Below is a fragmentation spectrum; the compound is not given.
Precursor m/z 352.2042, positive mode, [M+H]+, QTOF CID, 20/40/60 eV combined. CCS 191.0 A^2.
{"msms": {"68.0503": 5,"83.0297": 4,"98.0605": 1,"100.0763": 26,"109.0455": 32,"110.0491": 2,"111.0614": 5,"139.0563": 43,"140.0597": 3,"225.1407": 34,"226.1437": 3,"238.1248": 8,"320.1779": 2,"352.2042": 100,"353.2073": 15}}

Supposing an [M+H]+ ion, M works out to 352.2042 - 1.0073 = 351.1969 Da.
Mass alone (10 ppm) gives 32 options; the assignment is C18H26FN3O3, error +3.1 ppm, RDBE 7.
Can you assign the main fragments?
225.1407 C12H18FN2O+, loss of C6H9NO2
139.0563 C8H8FO+, loss of C10H19N3O2
111.0614 C7H8F+, loss of C11H19N3O3
109.0455 C7H6F+, loss of C11H21N3O3; fluorobenzyl
100.0763 C5H10NO+, loss of C13H17FN2O2
83.0297 C5H4F+, loss of C13H23N3O3
68.0503 C4H6N+, loss of C14H21FN2O3
Each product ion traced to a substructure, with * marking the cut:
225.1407 *N1CCN(Cc2cc(F)ccc2OC)CC1
139.0563 *Cc1cc(F)ccc1OC
111.0614 *Cc1cc(F)ccc1*
109.0455 *Cc1cc(F)ccc1*
The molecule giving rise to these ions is COc1ccc(F)cc1CN1CCN(C(=O)C2CC(OC)CN2)CC1 (C18H26FN3O3).
